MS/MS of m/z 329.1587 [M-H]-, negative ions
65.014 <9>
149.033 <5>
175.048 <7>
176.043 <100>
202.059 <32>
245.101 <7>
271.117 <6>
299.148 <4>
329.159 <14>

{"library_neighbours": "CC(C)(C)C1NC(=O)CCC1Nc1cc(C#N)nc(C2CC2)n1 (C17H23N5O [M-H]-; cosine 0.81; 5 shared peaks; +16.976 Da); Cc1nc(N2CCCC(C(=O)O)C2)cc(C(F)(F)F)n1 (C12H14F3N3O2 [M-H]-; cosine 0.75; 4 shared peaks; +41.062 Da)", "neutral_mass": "330.1667", "formula": "C15H21F3N4O", "fragments": "202.059 C8H7F3N3-, 176.043 C6H5F3N3-, 175.048 C7H6F3N2-", "smiles": "Cc1nc(NC2CCN(C3CCOCC3)C2)cc(C(F)(F)F)n1", "instrument": "Orbitrap ID-X", "collision_energy": "60% (normalized)"}
